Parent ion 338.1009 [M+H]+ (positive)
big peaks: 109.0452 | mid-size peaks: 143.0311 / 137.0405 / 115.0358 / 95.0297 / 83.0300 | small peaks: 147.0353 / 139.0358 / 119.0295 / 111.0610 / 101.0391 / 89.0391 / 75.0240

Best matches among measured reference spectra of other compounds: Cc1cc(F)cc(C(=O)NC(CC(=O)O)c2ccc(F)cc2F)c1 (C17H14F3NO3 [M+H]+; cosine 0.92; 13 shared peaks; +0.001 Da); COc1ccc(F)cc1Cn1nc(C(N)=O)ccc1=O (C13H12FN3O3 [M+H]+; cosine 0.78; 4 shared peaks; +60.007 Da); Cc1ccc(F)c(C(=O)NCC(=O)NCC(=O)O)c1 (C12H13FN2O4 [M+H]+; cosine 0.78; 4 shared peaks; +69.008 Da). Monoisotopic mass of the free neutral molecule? 337.0926. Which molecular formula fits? C17H14F3NO3. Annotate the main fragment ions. 139.0358 C8H5F2+, 119.0295 C8H4F+, 115.0358 C6H5F2+, 109.0452 C7H6F+, 95.0297 C6H4F+. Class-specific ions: 109.0452 = fluorobenzyl. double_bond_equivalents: 10. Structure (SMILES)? Fc1cc(F)ccc1C(CC(=O)O)NC(=O)c1cccc(F)c1C. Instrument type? Bruker timsTOF Pro 2. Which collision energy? 60 eV. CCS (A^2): 250.0.
